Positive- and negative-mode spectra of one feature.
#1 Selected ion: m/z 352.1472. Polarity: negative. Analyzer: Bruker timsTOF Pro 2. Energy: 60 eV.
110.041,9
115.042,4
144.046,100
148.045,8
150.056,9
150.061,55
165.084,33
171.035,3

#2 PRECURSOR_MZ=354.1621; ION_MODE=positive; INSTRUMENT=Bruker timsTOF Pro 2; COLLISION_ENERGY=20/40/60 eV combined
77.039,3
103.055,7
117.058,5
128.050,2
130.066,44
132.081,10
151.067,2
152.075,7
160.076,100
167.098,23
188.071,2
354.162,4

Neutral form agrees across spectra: 353.1545 from 352.1472 as [M-H]-, 353.1548 from 354.1621 as [M+H]+.
FORMULA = C20H20FN3O2
FRAGMENTS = from the [M-H]- precursor, 165.084 C9H10FN2-; 150.061 C8H7FN2-; 148.045 C8H5FN2-; 115.042 C8H5N-; 110.041 C6H5FN-
SMILES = COc1cccc2[nH]cc(CC(=O)N3CCN(C)c4ccc(F)cc43)c12
